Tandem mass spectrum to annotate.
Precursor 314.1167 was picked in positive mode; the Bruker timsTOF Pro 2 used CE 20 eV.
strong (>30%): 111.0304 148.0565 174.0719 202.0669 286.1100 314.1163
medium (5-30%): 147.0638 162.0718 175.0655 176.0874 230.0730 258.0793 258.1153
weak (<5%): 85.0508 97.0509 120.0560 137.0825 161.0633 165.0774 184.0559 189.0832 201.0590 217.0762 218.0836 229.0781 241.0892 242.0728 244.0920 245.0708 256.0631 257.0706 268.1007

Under [M+H]+, neutral M equals 314.1167 - 1.0073 = 313.1094 Da.
46 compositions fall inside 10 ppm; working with C14H12FN7O (+2.2 ppm; RDBE 12).
Which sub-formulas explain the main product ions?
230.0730 C12H9FN3O+, loss of C2H4N4
111.0304 C3H3N4O+, loss of C11H10FN3
85.0508 C2H5N4+, loss of C12H8FN3O
What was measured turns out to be O=C(Nc1nnc[nH]1)c1nnn(-c2ccc(F)cc2)c1C1CC1, i.e. C14H12FN7O.
